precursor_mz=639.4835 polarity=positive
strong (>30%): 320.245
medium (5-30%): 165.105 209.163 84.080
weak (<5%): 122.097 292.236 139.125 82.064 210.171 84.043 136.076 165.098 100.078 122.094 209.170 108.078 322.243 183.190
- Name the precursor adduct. [2M+H]+
- Predicted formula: C17H29N5O
- Deduced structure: Cc1c(C(=O)NCC2CCCC(C)C2)nnn1C1CCNCC1
- Which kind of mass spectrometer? Bruker timsTOF Pro 2
- Energy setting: 20/40/60 eV combined
- CCS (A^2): 287.0
